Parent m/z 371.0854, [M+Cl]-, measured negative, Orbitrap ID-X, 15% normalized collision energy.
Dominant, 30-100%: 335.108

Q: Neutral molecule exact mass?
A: 336.1157
Q: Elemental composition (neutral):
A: C17H16N6S
Q: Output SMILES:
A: CCc1nc(Nc2cnn(Cc3ccccn3)c2)c2ccsc2n1
